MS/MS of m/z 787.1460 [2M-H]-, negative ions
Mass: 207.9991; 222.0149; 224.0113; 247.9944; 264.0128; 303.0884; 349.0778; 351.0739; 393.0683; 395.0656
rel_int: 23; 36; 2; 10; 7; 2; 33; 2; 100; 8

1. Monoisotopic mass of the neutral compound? 394.0754
2. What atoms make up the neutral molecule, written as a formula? C18H19ClN2O4S
3. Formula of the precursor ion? C36H37Cl2N4O8S2-
4. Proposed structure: c1(C(=O)N(CC(=O)O)C2CCOCC2)sc(-c2cccc(Cl)c2)nc1C
5. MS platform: Bruker timsTOF Pro 2
6. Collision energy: 20/40/60 eV combined
7. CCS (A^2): 270.7
